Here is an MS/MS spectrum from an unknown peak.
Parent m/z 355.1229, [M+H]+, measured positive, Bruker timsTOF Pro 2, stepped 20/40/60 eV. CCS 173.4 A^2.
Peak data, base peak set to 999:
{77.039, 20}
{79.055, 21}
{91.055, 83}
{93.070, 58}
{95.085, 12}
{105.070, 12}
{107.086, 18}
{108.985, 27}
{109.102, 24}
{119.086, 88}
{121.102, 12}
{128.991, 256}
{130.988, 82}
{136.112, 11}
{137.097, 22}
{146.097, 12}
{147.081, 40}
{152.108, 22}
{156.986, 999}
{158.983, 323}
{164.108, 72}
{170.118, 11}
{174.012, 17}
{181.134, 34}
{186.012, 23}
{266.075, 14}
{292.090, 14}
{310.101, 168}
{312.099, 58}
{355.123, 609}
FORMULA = C17H20ClFN2O3
NAME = (2R,5S)-5-[1-(2-chloro-5-fluorobenzoyl)piperidin-4-yl]oxolane-2-carboxamide
SMILES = NC(=O)C1CCC(C2CCN(C(=O)c3cc(F)ccc3Cl)CC2)O1
